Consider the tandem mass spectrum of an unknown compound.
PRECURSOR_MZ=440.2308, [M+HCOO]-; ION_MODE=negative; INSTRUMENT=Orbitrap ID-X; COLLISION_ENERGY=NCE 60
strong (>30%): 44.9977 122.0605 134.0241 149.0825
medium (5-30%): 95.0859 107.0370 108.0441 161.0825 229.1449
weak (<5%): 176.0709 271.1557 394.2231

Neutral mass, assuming [M+HCOO]-: 440.2308 - 44.9982 = 395.2326 Da.
Entry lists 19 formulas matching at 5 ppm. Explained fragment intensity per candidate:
C13H31FN9O2P +0.9 ppm, 100%
C22H29N5O2 +1.2 ppm, 100%
C19H30FN5O3 -1.7 ppm, 100%
C20H34N3O3P -3.0 ppm, 97%
C21H33NO6 +4.6 ppm, 98%
Coverage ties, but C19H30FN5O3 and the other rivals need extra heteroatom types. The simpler C22H29N5O2 is right (+1.2 ppm; RDBE 11).
Fragment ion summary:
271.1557 C15H19N4O-, loss of C8H11NO3
134.0241 C7H4NO2-, loss of C16H26N4O2
122.0605 C7H8NO-, loss of C16H22N4O3
108.0441 C4H4N4-, loss of C19H26NO4
95.0859 C7H11-, loss of C16H19N5O4
Assign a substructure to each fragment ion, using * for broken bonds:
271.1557 *C(=O)CCC1CCN(c2cc(NC3CC3)ncn2)CC1
134.0241 *Oc1cccc(NC(*)=O)c1
122.0605 *Nc1cccc(OC)c1
It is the C22H29N5O2 compound drawn as COc1cccc(NC(=O)CCC2CCN(c3cc(NC4CC4)ncn3)CC2)c1.
Isomers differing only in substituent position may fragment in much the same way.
